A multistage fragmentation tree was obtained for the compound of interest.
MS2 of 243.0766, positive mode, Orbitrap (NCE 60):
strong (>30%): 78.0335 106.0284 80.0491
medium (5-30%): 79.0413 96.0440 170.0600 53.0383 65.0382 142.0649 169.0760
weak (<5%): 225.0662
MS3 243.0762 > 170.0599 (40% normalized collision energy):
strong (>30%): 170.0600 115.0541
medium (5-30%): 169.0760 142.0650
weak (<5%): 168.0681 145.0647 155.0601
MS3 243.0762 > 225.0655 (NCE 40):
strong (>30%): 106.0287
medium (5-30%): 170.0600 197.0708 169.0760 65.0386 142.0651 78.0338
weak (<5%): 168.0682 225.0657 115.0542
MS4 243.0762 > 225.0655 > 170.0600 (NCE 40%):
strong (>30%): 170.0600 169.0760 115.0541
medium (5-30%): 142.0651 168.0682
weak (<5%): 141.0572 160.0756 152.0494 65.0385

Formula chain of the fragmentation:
C13H11N2O3+ -(H2O)-> C13H9N2O2+ -(C2HNO)-> C11H8NO+
adduct	[M+H]+
formula	C13H10N2O3
smiles	C(=O)(O)c1cccc(NC(=O)c2cccnc2)c1
